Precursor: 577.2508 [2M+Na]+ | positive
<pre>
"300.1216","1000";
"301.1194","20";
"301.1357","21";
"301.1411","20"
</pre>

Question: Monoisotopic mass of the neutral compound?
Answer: 277.1314
Question: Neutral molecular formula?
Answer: C15H19NO4
Question: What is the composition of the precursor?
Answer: C30H38N2NaO8+
Question: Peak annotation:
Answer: 300.1216 C15H19NNaO4+
Question: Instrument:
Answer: Bruker timsTOF Pro 2
Question: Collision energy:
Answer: 20/40/60 eV combined
Question: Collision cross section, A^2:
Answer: 250.4
